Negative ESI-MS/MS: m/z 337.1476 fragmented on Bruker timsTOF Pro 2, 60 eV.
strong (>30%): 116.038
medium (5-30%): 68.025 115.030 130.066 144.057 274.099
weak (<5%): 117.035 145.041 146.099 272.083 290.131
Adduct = [M-H]-
Neutral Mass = 338.1543
Candidate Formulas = C19H19FN4O (+1.7 ppm), C19H22N4S (-4.9 ppm), C14H22N6O2S (+7.0 ppm), C9H23ClN10S (+9.6 ppm); 49 CHNOPSFCl formulas within 10 ppm
Formula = C19H19FN4O
Groups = amide, benzene ring, aryl fluoride
Smiles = CC(C)(CNC(=O)c1ccc(-n2cnnc2)cc1)c1ccccc1F
